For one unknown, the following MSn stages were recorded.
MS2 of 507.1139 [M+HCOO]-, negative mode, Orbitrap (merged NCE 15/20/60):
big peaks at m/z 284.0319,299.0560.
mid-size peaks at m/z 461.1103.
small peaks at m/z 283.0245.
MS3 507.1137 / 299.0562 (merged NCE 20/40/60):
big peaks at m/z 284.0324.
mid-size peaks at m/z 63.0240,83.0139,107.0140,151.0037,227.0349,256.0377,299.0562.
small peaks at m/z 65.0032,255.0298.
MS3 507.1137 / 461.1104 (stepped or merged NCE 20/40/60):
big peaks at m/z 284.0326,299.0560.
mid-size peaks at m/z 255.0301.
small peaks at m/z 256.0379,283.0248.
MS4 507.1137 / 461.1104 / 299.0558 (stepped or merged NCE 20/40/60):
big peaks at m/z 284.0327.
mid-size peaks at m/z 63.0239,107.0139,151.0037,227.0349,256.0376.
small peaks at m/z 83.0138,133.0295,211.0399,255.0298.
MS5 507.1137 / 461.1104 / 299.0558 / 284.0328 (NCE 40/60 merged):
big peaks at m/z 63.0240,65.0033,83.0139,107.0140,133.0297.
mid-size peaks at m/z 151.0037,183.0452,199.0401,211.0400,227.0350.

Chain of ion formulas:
C23H23O13-, minus C7H12O7 gives C16H11O6-
C23H23O13-, minus CH2O2 gives C22H21O11-, minus C6H10O5 gives C16H11O6-, minus CH3 gives C15H8O6-
1. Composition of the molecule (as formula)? C22H22O11
2. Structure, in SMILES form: COc1ccc(-c2cc(=O)c3c(O)cc(OC4OC(CO)C(O)C(O)C4O)cc3o2)cc1O
3. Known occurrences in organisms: Ferulopsis hystrix, Galium verum and others
